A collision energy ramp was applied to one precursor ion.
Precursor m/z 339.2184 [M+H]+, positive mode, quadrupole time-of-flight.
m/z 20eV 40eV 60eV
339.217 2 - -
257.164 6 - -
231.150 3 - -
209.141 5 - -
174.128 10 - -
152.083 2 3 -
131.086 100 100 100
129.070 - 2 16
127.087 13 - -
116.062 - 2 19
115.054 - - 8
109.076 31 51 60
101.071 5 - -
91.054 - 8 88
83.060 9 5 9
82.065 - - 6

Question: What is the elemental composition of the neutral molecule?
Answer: C20H26N4O
Question: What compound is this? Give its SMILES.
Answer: CC(NC(=O)N(C1CC1)C1CCCc2ccccc21)c1cnn(C)c1
Question: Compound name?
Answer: 1-cyclopropyl-3-[1-(1-methyl-1H-pyrazol-4-yl)ethyl]-1-(1,2,3,4-tetrahydronaphthalen-1-yl)urea
